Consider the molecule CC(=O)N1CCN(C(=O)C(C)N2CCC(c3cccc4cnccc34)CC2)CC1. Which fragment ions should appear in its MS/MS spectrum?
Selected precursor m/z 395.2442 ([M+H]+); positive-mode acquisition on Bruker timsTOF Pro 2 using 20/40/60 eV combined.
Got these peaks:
84.0812=0.09
154.0657=0.12
167.0732=0.04
180.0808=0.02
181.0885=0.02
182.0970=0.11
239.1549=1.00
395.2450=0.50
